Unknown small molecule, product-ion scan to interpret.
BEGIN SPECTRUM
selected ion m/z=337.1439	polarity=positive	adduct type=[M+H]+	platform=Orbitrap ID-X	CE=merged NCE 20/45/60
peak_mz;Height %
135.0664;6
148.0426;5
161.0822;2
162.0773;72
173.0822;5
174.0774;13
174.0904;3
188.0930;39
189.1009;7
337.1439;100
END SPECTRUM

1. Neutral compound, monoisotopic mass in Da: 336.1368
2. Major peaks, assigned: 189.1009 C9H11N5+, 188.0930 C9H10N5+, 174.0774 C8H8N5+, 162.0773 C7H8N5+, 135.0664 C6H7N4+
3. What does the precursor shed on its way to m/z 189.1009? C5H10NO2S
4. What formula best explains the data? C14H20N6O2S
5. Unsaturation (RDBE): 8
6. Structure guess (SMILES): CN(CC1CN(c2ncnc3ncn(C)c23)C1)S(=O)(=O)C1CC1
